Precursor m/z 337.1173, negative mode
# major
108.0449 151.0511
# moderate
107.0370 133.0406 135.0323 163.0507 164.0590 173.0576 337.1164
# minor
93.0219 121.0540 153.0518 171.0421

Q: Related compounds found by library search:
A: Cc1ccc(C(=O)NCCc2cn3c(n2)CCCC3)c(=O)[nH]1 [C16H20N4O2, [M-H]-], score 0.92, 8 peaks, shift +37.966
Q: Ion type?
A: [M-H]-
Q: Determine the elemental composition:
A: C17H17F3N2O2
Q: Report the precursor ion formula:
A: C17H16F3N2O2-
Q: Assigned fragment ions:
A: 173.0576 C9H8F3-, 164.0590 C8H8N2O2-, 163.0507 C8H7N2O2-, 151.0511 C7H7N2O2-, 135.0323 C7H5NO2-, 133.0406 C7H5N2O-, 108.0449 C6H6NO-, 107.0370 C6H5NO-
Q: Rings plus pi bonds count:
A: 9
Q: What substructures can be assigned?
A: amide; benzene ring; pyridine; trifluoromethyl
Q: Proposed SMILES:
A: c1(C(F)(F)F)cccc(C(C)CNC(=O)c2c[nH]c(C)cc2=O)c1
Q: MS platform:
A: Bruker timsTOF Pro 2
Q: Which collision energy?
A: 40 eV
Q: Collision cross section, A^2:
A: 180.4
